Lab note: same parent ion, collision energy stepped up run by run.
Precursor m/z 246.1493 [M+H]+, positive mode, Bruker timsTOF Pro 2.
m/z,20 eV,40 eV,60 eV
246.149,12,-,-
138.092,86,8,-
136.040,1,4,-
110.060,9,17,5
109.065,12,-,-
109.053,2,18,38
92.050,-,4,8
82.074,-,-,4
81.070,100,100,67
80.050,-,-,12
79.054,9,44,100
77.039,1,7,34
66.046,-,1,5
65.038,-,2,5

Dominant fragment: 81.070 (C6H9+) at low energy, 79.054 (C6H7+) at high energy.
Annotated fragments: 138.092 C8H12NO+, 110.060 C6H8NO+, 109.065 C7H9O+, 109.053 C6H7NO+, 81.070 C6H9+, 80.050 C5H6N+, 79.054 C6H7+, 77.039 C6H5+. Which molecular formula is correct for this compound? C15H19NO2. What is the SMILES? CCOc1ccccc1NC(=O)C1CC=CCC1. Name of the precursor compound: N-(2-ethoxyphenyl)cyclohex-3-ene-1-carboxamide.
